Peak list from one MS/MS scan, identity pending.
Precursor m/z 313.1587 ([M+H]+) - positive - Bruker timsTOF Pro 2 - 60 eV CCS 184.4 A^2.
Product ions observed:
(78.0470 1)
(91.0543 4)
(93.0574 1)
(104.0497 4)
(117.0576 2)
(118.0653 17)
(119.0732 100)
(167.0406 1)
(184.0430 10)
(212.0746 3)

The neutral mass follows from [M+H]+ as 313.1587 - 1.0073 = 312.1514 Da.
10 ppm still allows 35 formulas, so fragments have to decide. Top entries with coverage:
C15H22ClFN4 -0.9 ppm, 90%
C13H18F2N6O +1.3 ppm, 100%
C15H24N2O3S +2.1 ppm, 100%
C16H17FN6 +5.0 ppm, 99%
C13H21FN6S -5.8 ppm, 90%
C15H24N2O3S and C13H18F2N6O explain the fragments about equally well. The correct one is C15H24N2O3S (+2.1 ppm, RDBE 5).
Diagnostic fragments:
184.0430 C8H10NO2S+, loss of C7H15NO
119.0732 C8H9N+, loss of C7H16NO3S
118.0653 C8H8N+, loss of C7H17NO3S
104.0497 C7H6N+, loss of C8H19NO3S
91.0543 C7H7+, loss of C8H18N2O3S
Bond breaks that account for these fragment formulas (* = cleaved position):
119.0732 *CN(C)c1ccc(*)cc1
118.0653 *CN(C)c1ccc(*)cc1
104.0497 *c1ccc(N(*)C)cc1
What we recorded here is N-tert-butyl-2-{[4-(ethanesulfonyl)phenyl](methyl)amino}acetamide, with formula C15H24N2O3S and SMILES c1cc(S(=O)(=O)CC)ccc1N(C)CC(=O)NC(C)(C)C.
